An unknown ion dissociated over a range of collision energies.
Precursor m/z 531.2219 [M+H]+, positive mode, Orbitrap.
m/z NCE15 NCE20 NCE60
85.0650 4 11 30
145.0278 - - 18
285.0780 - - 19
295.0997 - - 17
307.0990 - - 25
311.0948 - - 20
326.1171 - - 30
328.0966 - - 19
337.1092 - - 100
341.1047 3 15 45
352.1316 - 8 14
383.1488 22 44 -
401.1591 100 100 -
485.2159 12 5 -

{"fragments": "485.2159 C27H33O8+, 401.1591 C22H25O7+, 383.1488 C22H23O6+, 352.1316 C21H20O5+, 328.0966 C18H16O6+, 326.1171 C19H18O5+, 85.0650 C5H9O+", "formula": "C28H34O10", "smiles": "COc1cc2c(c(OC)c1OC)-c1c3cc4c(c1OCC(C)C(C)(O)C(=O)OC2C(C)(O)C(C)C3)OCO4", "name": "Gomisin D"}
